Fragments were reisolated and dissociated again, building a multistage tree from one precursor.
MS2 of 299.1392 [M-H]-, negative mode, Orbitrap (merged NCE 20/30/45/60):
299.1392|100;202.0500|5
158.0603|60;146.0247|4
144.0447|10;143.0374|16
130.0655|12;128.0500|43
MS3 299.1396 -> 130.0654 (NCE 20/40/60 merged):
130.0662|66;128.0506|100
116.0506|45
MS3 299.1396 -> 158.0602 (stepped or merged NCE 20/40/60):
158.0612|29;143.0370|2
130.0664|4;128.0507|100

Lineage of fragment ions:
C17H19N2O3- -(C8H11NO3)-> C9H8N-
C17H19N2O3- -(C7H11NO2)-> C10H8NO-
{"formula": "C17H20N2O3", "smiles": "COc1ccc2nccc(C(=O)NCC3CCOCC3)c2c1"}
